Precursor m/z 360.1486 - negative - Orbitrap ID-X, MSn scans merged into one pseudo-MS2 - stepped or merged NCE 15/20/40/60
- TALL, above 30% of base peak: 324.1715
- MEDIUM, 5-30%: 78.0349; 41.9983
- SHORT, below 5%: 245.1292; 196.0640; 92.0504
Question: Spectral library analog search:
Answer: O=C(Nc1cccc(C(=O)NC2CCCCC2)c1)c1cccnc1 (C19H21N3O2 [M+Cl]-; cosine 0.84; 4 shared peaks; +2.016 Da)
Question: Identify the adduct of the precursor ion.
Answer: [M+Cl]-
Question: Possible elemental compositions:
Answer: C10H25FN7O2P (+0.2 ppm), C19H23N3O2 (+0.5 ppm), C16H27ClF3N (+2.4 ppm), C13H29Cl2N5 (-2.5 ppm), C11H27N5O4S (+2.5 ppm); 13 CHNOPSFCl formulas within 5 ppm
Question: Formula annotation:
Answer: C19H23N3O2
Question: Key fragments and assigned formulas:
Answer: 324.1715 C19H22N3O2-, 92.0504 C6H6N-, 78.0349 C5H4N-, 41.9983 CNO-
Question: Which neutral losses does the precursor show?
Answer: ClH (hydrogen chloride) to 324.1715
Question: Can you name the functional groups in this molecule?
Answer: amide, benzene ring, pyridine
Question: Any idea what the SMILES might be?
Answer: c1cc(C(=O)Nc2ccc(C(=O)N(CCC)CCC)cc2)ccn1
